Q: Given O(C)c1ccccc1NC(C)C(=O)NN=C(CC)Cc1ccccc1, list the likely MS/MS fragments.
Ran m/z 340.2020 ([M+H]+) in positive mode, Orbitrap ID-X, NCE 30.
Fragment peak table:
mass/charge  Int.  Annotation
91.0541  57  C7H7+
124.0755  201  C7H10NO+
125.0708  51  C6H9N2O+
126.0786  186  C6H10N2O+
144.0806  97  C10H10N+
146.0962  189  C10H12N+
150.0912  999  C9H12NO+
163.1228  107  C10H15N2+
172.1121  38
174.1277  43
189.1385  77  C12H17N2+
217.1336  369  C13H17N2O+
